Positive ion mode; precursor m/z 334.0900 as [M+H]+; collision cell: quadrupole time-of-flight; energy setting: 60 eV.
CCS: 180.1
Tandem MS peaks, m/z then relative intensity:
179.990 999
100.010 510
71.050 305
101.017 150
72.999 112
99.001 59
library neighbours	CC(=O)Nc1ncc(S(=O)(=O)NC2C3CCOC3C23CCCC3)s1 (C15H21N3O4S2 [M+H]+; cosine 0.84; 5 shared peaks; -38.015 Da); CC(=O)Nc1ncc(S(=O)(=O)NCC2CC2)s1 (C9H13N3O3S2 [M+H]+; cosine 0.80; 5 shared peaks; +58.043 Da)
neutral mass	333.0817
formula	C12H19N3O4S2
smiles	CC(C)(C)NS(=O)(=O)c1cnc(NC(=O)C2CCCO2)s1
